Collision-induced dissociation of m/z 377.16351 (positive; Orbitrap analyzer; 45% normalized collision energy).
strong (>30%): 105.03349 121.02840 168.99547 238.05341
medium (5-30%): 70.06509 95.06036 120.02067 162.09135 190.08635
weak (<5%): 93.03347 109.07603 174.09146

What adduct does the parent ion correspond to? [M+H]+
So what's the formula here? C18H24N4O3S
Which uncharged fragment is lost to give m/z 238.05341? C7H13N3
Anything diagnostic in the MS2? 105.03349 = benzoyl; 70.06509 = pyrrolinium (proline/pyrrolidine immonium)
Functional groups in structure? amide; sulfonamide; benzene ring; pyrrolidine; pyrazole
Give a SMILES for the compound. Cn1cc(CCCNC(=O)c2cccc(S(=O)(=O)N3CCCC3)c2)cn1
